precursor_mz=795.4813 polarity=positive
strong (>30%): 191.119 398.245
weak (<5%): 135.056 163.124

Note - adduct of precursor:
[2M+H]+
What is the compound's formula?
C23H31N3O3
Q: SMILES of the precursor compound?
COc1cc(OC)cc(C2CCN(C(=O)c3cnn(CC(C)C)c3C3CC3)C2)c1
Compound:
5-cyclopropyl-4-[3-(3,5-dimethoxyphenyl)pyrrolidine-1-carbonyl]-1-(2-methylpropyl)-1H-pyrazole
Instrument:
Bruker timsTOF Pro 2
Energy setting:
stepped 20/40/60 eV
Collision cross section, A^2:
290.7
